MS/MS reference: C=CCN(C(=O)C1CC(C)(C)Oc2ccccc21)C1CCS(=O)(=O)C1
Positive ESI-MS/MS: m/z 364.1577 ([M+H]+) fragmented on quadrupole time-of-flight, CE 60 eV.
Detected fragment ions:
# major (30-100%)
171.080 [C12H11O+]; 160.079 [C7H14NOS+]; 146.073 [C10H10O+]; 145.067; 131.050 [C9H7O+]; 128.062 [C10H8+]; 105.071 [C8H9+]
# moderate (5-30%)
143.085 [C11H11+]; 133.065 [C9H9O+]; 127.054 [C10H7+]; 121.066 [C8H9O+]; 119.050 [C8H7O+]; 115.053 [C9H7+]; 105.035 [C7H5O+]; 91.054 [C7H7+]
